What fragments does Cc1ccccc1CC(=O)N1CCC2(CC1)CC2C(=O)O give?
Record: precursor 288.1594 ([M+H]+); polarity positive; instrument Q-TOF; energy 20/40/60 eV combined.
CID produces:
strong (>30%): 105.071 [C8H9+] 138.093 [C8H12NO+] 156.103 [C8H14NO2+] 288.160 [C17H22NO3+]
medium (5-30%): 77.039 [C6H5+] 79.055 [C6H7+] 81.071 [C6H9+] 103.055 [C8H7+] 109.065 [C7H9O+] 110.097 [C7H12N+] 242.155 [C16H20NO+] 270.150 [C17H20NO2+]
